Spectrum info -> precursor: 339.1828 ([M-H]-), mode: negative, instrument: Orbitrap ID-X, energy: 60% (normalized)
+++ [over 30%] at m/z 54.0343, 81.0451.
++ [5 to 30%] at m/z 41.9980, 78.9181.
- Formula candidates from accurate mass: C11H26ClFN8O (-0.4 ppm), C19H24N4O2 (+0.4 ppm), C12H24N10S (-1.6 ppm), C11H28N6O4S (+2.4 ppm); 20 CHNOPSFCl formulas within 5 ppm
- Molecular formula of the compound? C19H24N4O2
- Precursor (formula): C19H23N4O2-
- What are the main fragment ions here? 54.0343 C3H4N-; 41.9980 CNO-
- Which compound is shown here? 1-METHYL-N-{[1-(3-METHYLBUTANOYL)-2,3-DIHYDRO-1H-INDOL-5-YL]METHYL}-1H-PYRAZOLE-5-CARBOXAMIDE
- 2D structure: CC(C)CC(=O)N1CCc2cc(CNC(=O)c3ccnn3C)ccc21
